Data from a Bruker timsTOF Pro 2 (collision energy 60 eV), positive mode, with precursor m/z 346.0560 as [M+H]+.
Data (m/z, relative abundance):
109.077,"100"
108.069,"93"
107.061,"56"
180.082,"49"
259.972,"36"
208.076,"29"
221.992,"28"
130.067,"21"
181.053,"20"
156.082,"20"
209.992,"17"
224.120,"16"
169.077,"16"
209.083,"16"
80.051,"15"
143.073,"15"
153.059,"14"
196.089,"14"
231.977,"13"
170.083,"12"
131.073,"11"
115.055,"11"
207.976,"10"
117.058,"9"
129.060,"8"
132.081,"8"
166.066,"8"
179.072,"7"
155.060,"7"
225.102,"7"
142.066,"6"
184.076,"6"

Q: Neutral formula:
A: C16H16BrN3O
Q: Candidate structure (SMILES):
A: Cc1cc(C(=O)N2CCCc3cc(Br)ccc32)nc(C)n1
